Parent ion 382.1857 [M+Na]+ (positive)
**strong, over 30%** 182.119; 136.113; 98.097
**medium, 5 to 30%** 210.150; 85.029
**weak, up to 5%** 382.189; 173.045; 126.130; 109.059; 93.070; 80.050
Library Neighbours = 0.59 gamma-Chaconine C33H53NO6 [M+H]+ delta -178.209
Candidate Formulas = C13H28F3N5OS (-0.5 ppm), C18H25N5O3 (+2.1 ppm), C14H29F3N3O2P (+4.3 ppm); 39 CHNOPSFCl formulas within 10 ppm
Formula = C18H25N5O3
Fragments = 210.150 C12H20NO2+; 182.119 C10H16NO2+; 136.113 C9H14N+; 98.097 C6H12N+; 85.029 C4H5O2+
Rdbe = 9
Smiles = CCOC1CC1C(=O)N1CCCCCC1c1noc(-c2cnn(C)c2)n1
Instrument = Bruker timsTOF Pro 2
Collision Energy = 40 eV
Ccs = 203.9
